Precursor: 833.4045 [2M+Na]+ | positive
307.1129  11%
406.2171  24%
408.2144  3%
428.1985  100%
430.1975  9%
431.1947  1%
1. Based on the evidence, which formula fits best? C21H31N3O3S
2. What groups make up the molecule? amide; sulfonamide; benzene ring; piperidine
3. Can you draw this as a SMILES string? CC1CCN(S(=O)(=O)N2CCC(C(=O)N3CCc4ccccc4C3)CC2)CC1
4. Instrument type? Bruker timsTOF Pro 2
5. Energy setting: 40 eV
6. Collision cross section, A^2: 286.1
